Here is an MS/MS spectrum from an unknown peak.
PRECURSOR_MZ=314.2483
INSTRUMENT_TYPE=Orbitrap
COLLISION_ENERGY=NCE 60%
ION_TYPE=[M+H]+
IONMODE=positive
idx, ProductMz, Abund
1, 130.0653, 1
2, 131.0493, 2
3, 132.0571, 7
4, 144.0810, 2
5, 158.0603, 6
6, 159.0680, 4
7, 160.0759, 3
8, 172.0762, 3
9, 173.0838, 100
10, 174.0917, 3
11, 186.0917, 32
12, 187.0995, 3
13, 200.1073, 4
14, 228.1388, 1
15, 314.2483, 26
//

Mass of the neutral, [M+H]+ basis: 314.2483 - 1.0073 = 313.2410 Da
Candidates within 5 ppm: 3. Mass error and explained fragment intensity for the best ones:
C21H31NO +1.5 ppm, 100%
C18H32FNO2 -2.2 ppm, 0%
C11H29F2N7O +2.7 ppm, 3%
Final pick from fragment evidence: C21H31NO, at +1.5 ppm, RDBE 7.
Diagnostic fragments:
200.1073 C13H14NO+, loss of C8H18
187.0995 C12H13NO+, loss of C9H19
186.0917 C12H12NO+, loss of C9H20
174.0917 C11H12NO+, loss of C10H20
173.0838 C11H11NO+, loss of C10H21
159.0680 C10H9NO+, loss of C11H23
158.0603 C10H8NO+, loss of C11H24
Fragment-to-structure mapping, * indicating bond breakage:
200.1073 *CCCc1cc(=O)c2ccccc2n1C
187.0995 *CCc1cc(=O)c2ccccc2n1C
186.0917 *CCc1cc(=O)c2ccccc2n1C
174.0917 *Cc1cc(=O)c2ccccc2n1C
What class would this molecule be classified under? Organoheterocyclic compounds > Quinolines and derivatives > Quinolones and derivatives
Occurrence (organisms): Tetradium ruticarpum
Here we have 1-Methyl-2-undecylquinolin-4(1H)-one, C21H31NO, whose SMILES is CCCCCCCCCCCc1cc(=O)c2ccccc2n1C.
